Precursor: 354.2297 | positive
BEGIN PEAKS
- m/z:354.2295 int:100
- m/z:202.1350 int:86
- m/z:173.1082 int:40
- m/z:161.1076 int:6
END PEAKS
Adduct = [M+H]+
Formula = C20H27N5O
Precursor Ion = C20H28N5O+
Smiles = CCCn1c(CNCC2CCOC2c2ccnn2C)nc2ccccc21
Instrument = Bruker timsTOF Pro 2
Collision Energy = 20 eV
Ccs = 183.1
